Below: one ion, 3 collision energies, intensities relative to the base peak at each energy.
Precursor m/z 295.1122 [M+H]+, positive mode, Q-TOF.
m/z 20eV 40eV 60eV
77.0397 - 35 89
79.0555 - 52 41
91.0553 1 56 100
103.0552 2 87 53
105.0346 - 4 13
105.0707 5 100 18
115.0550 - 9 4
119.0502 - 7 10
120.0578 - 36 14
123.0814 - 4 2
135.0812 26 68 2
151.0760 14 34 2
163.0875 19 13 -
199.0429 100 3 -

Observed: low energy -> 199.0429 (C9H11O3S+) base peak; high energy -> 91.0553 (C7H7+) base peak.
Question: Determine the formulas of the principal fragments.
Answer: 199.0429 C9H11O3S+, 135.0812 C9H11O+, 120.0578 C8H8O+, 105.0707 C8H9+, 105.0346 C7H5O+, 103.0552 C8H7+, 91.0553 C7H7+, 79.0555 C6H7+
Question: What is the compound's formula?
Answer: C14H18N2O3S
Question: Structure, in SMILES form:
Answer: CCc1cc(S(=O)(=O)n2nc(C)cc2C)ccc1OC
